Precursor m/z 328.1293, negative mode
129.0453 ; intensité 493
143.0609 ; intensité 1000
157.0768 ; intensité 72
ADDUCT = [M-H]-
FORMULA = C17H19N3O4
SMILES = O=C(O)CCN(C(=O)c1nccc2cccnc12)C1CCOCC1
INSTRUMENT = Orbitrap ID-X
COLLISION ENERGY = NCE 60%
